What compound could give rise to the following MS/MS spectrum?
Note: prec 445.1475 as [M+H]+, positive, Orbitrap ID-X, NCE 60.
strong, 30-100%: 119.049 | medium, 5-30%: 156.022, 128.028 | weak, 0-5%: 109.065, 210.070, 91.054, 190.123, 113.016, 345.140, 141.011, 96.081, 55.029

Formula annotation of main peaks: 210.070 C9H12N3OS+; 156.022 C5H6N3OS+; 128.028 C4H6N3S+; 119.049 C8H7O+; 91.054 C7H7+. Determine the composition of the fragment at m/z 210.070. C9H12N3OS+. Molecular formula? C20H24N6O2S2. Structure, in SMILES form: Cc1cccc(C(=O)NC(c2nnc(SCC(=O)Nc3nccs3)n2C)C(C)C)c1.
